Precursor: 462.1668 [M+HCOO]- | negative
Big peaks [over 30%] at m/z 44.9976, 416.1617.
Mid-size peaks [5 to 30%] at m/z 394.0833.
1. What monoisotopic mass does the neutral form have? 417.1689
2. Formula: C24H23N3O4
3. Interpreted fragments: 416.1617 C24H22N3O4-
4. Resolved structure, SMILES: COc1ccc(OC)c(-c2cc(C(=O)NCc3ccc(-c4ccoc4)cc3)n(C)n2)c1
5. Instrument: Orbitrap ID-X
6. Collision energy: NCE 15
